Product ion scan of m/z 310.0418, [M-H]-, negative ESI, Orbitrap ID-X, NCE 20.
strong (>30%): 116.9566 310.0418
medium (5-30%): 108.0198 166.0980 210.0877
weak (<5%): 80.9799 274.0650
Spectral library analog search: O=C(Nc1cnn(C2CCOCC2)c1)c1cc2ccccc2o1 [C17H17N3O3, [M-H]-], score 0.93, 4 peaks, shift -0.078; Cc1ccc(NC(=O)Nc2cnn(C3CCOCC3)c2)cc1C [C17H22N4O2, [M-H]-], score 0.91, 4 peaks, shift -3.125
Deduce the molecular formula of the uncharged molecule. C13H14ClN3O2S
For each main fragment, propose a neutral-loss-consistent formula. 274.0650 C13H12N3O2S-, 166.0980 C8H12N3O-, 116.9566 C4H2ClS-, 108.0198 C4H2N3O-
Output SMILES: O=C(Nc1cnn(CC2CCCO2)c1)c1ccc(Cl)s1
